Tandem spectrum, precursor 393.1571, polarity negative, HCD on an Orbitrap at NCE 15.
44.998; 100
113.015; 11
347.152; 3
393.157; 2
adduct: [M+HCOO]-
formula: C17H21FN4O3
fragments: 347.152 C17H20FN4O3-, 113.015 C4H2FN2O-
smiles: c1(C)noc(C)c1CC(=O)NC1CCC(Oc2ncc(F)cn2)CC1
